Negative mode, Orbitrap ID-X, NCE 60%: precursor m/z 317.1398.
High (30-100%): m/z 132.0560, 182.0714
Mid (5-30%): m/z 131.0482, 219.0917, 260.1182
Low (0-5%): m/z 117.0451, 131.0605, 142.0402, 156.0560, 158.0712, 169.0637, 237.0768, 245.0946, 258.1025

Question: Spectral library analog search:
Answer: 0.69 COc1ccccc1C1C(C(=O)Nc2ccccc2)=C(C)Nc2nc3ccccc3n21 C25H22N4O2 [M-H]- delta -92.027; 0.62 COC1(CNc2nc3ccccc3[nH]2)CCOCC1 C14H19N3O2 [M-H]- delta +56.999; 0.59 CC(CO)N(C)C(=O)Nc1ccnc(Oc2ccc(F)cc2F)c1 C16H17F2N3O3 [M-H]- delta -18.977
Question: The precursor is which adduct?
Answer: [M-H]-
Question: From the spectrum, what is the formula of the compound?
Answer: C19H18N4O
Question: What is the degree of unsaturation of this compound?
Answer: 13
Question: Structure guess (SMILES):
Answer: CNC(=O)C1=C(C)Nc2nc3ccccc3n2C1c1ccccc1
